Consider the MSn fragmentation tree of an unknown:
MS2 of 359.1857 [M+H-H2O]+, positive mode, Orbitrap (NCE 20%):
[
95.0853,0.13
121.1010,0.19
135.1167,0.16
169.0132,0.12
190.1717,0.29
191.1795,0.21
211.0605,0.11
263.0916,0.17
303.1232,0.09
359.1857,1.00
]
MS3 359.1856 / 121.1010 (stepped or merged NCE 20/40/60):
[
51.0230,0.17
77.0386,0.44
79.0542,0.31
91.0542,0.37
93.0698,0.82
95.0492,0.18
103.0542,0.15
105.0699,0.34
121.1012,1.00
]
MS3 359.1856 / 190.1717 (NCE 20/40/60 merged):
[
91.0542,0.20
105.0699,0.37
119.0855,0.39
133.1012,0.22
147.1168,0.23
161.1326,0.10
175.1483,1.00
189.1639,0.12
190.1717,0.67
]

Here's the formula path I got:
C21H27O5+, minus C12H14O5 gives C9H13+
C21H27O5+, minus C7H5O5 gives C14H22+
formula	C21H28O6
class	Naphthopyrans
smiles	CC12CCC3C(C)(C)C(O)CCC3(C)C1Cc1c(oc(C(=O)O)cc1=O)O2
